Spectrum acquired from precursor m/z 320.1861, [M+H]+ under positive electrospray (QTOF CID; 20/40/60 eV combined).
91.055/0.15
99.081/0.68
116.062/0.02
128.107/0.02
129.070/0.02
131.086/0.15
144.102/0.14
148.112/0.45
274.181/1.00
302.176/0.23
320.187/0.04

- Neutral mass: 319.1784
- Predicted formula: C18H25NO4
- Which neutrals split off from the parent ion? CH2O2 (formic acid (or H2O + CO)) to 274.181
- Predicted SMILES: CCC(CNC(=O)C1OC(C)CC1C)(C(=O)O)c1ccccc1
